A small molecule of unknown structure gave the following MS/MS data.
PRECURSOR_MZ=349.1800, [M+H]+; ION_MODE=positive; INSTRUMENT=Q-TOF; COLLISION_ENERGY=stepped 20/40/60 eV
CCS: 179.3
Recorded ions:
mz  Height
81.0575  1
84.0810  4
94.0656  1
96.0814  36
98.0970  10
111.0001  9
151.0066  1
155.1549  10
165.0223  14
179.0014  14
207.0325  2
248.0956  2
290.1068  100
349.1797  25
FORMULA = C18H25ClN4O
GROUPS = secondary amine, tertiary amine, benzene ring, piperidine, aryl chloride
SMILES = CC(C)NC1CCCN(CCc2nc(-c3cccc(Cl)c3)no2)C1
